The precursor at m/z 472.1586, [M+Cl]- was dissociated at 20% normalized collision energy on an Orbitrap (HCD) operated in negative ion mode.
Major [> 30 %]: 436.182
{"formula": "C23H27N5O2S", "smiles": "CCCC(NC(=O)c1cnc2snc(C)c2c1)C(=O)Nc1cccc(N2CCCC2)c1"}
